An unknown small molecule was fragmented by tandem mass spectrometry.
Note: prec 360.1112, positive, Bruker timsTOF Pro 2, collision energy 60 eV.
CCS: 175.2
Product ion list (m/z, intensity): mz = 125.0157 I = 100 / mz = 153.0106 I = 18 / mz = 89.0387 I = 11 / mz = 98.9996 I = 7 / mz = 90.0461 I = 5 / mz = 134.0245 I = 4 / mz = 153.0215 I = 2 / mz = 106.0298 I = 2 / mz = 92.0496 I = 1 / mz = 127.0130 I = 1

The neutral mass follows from [M+H]+ as 360.1112 - 1.0073 = 359.1039 Da.
Formula: C18H18ClN3O3, +0.7 ppm, RDBE 11 (one of 90 candidates at 10 ppm).
Interpretation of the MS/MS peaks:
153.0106 C8H6ClO+, loss of C10H13N3O2
134.0245 C7H4NO2+, loss of C11H15ClN2O
125.0157 C7H6Cl+, loss of C11H13N3O3; chlorobenzyl
90.0461 C7H6+, loss of C11H13ClN3O3
89.0387 C7H5+, loss of C11H14ClN3O3
Substructure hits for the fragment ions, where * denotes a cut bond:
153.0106 *C(=O)c1cc(Cl)ccc1C
125.0157 *c1cc(Cl)ccc1C
90.0461 *c1ccc(C)c(*)c1
89.0387 *c1ccc(C)c(*)c1
Compound: CNC(=O)c1ncoc1C1C2CC1N(C(=O)c1cc(Cl)ccc1C)C2; Formula: C18H18ClN3O3
